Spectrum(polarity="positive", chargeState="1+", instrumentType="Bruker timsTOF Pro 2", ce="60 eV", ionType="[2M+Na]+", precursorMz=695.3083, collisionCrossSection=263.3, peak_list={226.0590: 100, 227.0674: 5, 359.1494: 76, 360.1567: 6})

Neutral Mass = 336.1586
Formula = C19H20N4O2
Name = N-[3-(3-cyanopropoxy)pyridin-2-yl]-1,2,3,4-tetrahydroisoquinoline-2-carboxamide
Smiles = C(CC#N)COc1cccnc1NC(=O)N1CCc2ccccc2C1
